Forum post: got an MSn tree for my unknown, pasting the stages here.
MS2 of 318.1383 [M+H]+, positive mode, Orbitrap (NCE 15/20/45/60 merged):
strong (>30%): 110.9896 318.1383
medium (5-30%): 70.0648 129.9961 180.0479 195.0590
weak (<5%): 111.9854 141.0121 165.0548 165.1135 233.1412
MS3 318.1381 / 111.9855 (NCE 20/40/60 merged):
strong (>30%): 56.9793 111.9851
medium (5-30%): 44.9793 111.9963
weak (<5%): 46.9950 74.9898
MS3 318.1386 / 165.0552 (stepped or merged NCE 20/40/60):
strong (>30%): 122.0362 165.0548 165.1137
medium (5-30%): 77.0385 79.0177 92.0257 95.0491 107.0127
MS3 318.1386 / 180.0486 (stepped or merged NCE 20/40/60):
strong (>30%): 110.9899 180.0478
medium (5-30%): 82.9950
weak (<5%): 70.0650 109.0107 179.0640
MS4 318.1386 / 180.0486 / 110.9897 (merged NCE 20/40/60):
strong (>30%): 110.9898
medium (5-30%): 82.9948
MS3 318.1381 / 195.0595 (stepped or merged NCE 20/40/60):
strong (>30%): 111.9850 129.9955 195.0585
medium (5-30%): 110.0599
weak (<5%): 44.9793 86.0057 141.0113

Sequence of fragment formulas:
C15H20N5OS+, minus C6H10N4 gives C9H10NOS+, minus C4H7N gives C5H3OS+
C15H20N5OS+, minus C6H9N3 gives C9H11N2OS+
- Composition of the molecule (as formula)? C15H19N5OS
- 2D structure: CN(C)c1cc(N2CCN(C(=O)c3cccs3)CC2)cnn1
